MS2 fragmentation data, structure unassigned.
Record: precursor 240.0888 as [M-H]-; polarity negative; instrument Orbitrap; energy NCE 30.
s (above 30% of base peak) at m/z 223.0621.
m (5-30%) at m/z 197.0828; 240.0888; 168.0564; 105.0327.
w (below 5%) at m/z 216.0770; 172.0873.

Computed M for [M-H]-: 240.0888 + 1.0073 = 241.0961
Q: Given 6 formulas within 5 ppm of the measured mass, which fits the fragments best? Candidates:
C8H16FNO6 -0.4 ppm, 83%
C12H11N5O -1.2 ppm, 97%
C9H20FNOS2 -4.0 ppm, 83%
Fragment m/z 105.0327 (C5H3N3-) is derivable from C12H11N5O only; C8H16FNO6 lacks the atoms for it.
Of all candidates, C12H11N5O explains the product ions best (-1.2 ppm, RDBE 10).
Product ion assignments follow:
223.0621 C12H7N4O-, loss of ammonia (H3N)
197.0828 C11H9N4-, loss of CHNO
105.0327 C5H3N3-, loss of C7H7N2O
Formula C12H11N5O - structure c1ncccc1Cc1c[nH]c2c(=O)nc(N)[nH]c12.
Which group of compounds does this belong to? Organoheterocyclic compounds / Pyrrolopyrimidines
